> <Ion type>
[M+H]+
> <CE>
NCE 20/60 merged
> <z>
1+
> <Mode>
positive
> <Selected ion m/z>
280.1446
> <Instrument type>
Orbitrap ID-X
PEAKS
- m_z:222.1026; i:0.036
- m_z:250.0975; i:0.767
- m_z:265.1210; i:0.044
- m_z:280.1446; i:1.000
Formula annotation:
C17H17N3O
Structure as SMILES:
COc1ccc(N(C)c2nc(C)nc3ccccc23)cc1
Known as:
Verubulin
